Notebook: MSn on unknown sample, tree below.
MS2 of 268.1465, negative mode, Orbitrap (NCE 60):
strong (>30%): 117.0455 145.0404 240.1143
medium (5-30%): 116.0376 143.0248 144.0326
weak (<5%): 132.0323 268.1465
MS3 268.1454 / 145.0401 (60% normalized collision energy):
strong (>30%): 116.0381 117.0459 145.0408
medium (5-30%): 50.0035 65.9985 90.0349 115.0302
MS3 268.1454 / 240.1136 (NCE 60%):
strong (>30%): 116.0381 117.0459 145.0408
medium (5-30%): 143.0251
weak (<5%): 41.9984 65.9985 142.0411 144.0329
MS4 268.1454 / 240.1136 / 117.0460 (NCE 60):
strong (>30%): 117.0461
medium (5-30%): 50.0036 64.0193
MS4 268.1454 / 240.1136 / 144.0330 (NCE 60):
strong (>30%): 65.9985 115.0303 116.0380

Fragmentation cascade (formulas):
C16H18N3O-, minus C8H13N gives C8H5N2O-
C16H18N3O-, minus C2H4 gives C14H14N3O-, minus C7H9NO gives C7H5N2-
C16H18N3O-, minus C2H4 gives C14H14N3O-, minus C6H10N gives C8H4N2O-
Which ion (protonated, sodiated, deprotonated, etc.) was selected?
[M-H]-
Neutral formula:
C16H19N3O
What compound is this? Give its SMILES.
O=C(c1c[nH]c2cccnc12)N1CCCC1C1CCC1
